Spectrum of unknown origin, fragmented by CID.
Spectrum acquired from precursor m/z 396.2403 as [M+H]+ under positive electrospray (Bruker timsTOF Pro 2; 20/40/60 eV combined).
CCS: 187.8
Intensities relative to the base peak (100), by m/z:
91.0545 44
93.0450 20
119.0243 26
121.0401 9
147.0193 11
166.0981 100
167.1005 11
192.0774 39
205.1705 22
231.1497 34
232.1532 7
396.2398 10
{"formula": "C22H29N5O2", "smiles": "CN(C)C(=O)c1cc(NC(=O)NCC2CCCN(Cc3ccccc3)C2)ccn1"}
